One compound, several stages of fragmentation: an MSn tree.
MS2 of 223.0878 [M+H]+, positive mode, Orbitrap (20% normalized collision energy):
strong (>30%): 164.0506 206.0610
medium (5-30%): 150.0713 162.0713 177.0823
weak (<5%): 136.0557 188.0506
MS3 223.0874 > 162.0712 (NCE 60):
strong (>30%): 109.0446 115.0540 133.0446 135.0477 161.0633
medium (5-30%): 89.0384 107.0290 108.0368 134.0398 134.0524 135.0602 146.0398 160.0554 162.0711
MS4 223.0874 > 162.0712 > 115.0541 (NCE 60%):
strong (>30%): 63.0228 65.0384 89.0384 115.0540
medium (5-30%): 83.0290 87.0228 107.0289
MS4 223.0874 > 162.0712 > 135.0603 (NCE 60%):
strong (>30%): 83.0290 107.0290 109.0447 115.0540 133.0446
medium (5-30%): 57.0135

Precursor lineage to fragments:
C11H12FN2O2+ -(CH3NO2)-> C10H9FN+ -(CH2FN)-> C9H7+
C11H12FN2O2+ -(CH3NO2)-> C10H9FN+ -(CHN)-> C9H8F+
Formula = C11H11FN2O2
Class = Organoheterocyclic compounds / Indoles and derivatives
Name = 6-Fluoro-DL-tryptophan
Smiles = NC(Cc1c[nH]c2cc(F)ccc12)C(=O)O
